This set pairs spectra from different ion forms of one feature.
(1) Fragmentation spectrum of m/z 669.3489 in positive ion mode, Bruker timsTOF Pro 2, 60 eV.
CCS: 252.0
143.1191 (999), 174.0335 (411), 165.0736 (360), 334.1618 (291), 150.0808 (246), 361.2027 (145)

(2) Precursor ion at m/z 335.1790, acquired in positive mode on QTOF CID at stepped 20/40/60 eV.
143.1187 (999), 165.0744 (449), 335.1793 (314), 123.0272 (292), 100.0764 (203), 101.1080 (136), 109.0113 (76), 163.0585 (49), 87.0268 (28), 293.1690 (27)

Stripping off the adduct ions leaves 334.1708 from 669.3489 as [2M+H]+, 334.1717 from 335.1790 as [M+H]+.
Write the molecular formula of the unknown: C18H26N2O2S
Peak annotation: from the [M+H]+ precursor, 165.0744 C10H13S+; 143.1187 C7H15N2O+; 123.0272 C7H7S+; 101.1080 C5H13N2+; 100.0764 C5H10NO+
Which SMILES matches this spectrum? CC(C)C(Sc1ccccc1)C(=O)N1CCCN(C(C)=O)CC1
